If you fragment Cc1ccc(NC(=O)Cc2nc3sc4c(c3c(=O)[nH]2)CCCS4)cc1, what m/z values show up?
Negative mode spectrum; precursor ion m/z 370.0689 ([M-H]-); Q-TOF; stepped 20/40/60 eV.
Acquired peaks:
(140.9707 | 2)
(160.0218 | 2)
(167.9579 | 2)
(168.9663 | 53)
(203.0285 | 14)
(208.9851 | 91)
(237.0162 | 100)
(370.0691 | 15)
